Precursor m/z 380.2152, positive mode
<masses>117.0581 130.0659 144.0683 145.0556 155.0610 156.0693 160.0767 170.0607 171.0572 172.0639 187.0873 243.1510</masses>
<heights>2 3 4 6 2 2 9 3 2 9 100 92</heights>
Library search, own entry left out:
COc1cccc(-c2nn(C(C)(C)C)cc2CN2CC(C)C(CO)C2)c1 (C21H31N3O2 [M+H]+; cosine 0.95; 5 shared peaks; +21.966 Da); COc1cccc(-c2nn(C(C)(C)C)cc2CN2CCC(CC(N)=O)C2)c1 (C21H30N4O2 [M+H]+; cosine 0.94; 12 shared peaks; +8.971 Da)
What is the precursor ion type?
[M+H]+
Which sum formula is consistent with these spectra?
C20H27F2N3O2
Canonical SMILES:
COc1cccc(-c2nn(C(C)(C)C)cc2CN2CCC(OC(F)F)C2)c1
MS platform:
Bruker timsTOF Pro 2
CE:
20/40/60 eV combined
Collision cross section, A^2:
190.3
